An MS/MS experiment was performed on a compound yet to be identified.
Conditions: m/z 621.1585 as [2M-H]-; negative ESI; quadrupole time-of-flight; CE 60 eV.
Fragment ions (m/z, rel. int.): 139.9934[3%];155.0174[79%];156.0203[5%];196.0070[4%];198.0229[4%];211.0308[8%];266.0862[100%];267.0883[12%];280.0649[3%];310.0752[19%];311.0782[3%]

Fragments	310.0752 C14H16NO5S-; 266.0862 C13H16NO3S-; 198.0229 C8H8NO3S-; 196.0070 C8H6NO3S-; 155.0174 C7H7O2S-
Formula	C14H17NO5S
Groups	carboxylic acid; amide; sulfone; benzene ring; pyrrolidine
Smiles	CC1(C(=O)O)CCN(C(=O)c2ccc(S(C)(=O)=O)cc2)C1
